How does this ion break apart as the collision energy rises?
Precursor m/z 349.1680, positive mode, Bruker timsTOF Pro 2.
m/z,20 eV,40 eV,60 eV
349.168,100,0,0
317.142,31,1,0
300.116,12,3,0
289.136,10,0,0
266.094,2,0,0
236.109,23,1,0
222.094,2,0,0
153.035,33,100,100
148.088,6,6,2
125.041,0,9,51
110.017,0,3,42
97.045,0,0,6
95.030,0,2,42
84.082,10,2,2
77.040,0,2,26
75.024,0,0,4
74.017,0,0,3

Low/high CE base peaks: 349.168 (C17H22FN4O3+) / 153.035 (C8H6FO2+).
1. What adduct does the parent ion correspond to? [M+H]+
2. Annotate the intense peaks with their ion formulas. 317.142 C16H18FN4O2+; 300.116 C16H15FN3O2+; 236.109 C13H15FNO2+; 153.035 C8H6FO2+; 125.041 C7H6FO+; 95.030 C6H4F+
3. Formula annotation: C17H21FN4O3
4. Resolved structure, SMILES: C1(c2nc(COC)n[nH]2)CCCCN1C(=O)c1cccc(OC)c1F
5. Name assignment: 1-(2-fluoro-3-methoxybenzoyl)-2-[3-(methoxymethyl)-1H-1,2,4-triazol-5-yl]piperidine
